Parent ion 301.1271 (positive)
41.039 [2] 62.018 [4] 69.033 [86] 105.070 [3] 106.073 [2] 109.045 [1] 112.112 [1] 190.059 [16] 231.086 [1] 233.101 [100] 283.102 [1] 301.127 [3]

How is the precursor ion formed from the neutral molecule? [M+H]+. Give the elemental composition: C13H15F3N4O. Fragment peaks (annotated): 233.101 C9H12F3N4+, 190.059 C7H7F3N3+, 69.033 C4H5O+. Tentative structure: O=C(C1CC1)N1CCN(c2nccc(C(F)(F)F)n2)CC1. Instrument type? Orbitrap ID-X. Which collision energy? NCE 30%.
